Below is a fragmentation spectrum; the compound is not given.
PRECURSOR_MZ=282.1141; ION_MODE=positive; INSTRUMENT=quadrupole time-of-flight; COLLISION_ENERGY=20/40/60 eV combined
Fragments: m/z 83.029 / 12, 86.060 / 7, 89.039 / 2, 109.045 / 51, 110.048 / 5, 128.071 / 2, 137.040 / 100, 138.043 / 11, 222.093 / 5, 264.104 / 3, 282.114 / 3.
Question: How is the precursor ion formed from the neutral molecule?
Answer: [M+H]+
Question: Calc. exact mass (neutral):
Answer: 281.1063
Question: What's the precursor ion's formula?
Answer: C14H17FNO4+
Question: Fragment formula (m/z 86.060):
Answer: C4H8NO+
Question: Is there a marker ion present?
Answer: 109.045 = fluorobenzyl
Question: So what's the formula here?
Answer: C14H16FNO4
Question: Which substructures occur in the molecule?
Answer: carboxylic acid, amide, benzene ring, morpholine, aryl fluoride
Question: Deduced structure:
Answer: Cc1cc(C(=O)N2CCOCC2CC(=O)O)ccc1F
Question: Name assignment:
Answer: 2-[4-(4-fluoro-3-methylbenzoyl)morpholin-3-yl]acetic acid
